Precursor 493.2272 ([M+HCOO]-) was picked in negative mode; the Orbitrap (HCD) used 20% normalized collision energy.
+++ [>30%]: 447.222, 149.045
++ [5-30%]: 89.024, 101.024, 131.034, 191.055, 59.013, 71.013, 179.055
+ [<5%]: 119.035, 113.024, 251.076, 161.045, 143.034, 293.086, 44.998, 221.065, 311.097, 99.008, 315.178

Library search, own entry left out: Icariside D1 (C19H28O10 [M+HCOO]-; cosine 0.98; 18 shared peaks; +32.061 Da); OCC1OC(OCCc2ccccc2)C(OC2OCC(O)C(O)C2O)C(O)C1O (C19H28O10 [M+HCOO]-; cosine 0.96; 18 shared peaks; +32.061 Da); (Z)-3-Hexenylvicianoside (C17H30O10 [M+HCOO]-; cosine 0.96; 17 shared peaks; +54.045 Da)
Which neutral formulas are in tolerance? C20H34ClF5N2O (+2.3 ppm), C19H34F5N2O2P (+2.7 ppm), C21H36O10 (-4.1 ppm); 72 CHNOPSFCl formulas within 5 ppm
What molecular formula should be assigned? C21H36O10
Class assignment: Prenol lipids / Terpene glycosides
Give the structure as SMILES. CC(C)=CCCC(C)=CCOC1OC(COC2OCC(O)(CO)C2O)C(O)C(O)C1O
Typical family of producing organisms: Hypoxidaceae
